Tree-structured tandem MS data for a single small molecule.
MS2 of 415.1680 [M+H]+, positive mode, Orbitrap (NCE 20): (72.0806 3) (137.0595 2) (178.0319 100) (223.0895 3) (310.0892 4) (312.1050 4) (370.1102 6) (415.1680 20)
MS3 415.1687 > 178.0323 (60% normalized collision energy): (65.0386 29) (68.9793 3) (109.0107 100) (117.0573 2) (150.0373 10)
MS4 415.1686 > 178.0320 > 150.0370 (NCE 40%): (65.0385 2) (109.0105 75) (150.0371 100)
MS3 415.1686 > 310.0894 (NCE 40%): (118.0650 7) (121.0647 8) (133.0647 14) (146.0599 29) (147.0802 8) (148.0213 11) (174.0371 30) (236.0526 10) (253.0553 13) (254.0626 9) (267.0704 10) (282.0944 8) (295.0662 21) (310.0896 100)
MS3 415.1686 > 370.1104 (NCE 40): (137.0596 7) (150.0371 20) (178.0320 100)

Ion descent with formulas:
C22H27N2O4S+ -(C13H19NO3)-> C9H8NOS+ -(CO)-> C8H8NS+
C22H27N2O4S+ -(C4H11NO2)-> C18H16NO2S+
C22H27N2O4S+ -(C2H7N)-> C20H20NO4S+
{"formula": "C22H26N2O4S", "class": "Organoheterocyclic compounds > Benzothiazepines", "smiles": "N1(CCN(C)C)C(=O)C(OC(C)=O)C(c2ccc(OC)cc2)Sc2ccccc21", "name": "diltiazem"}
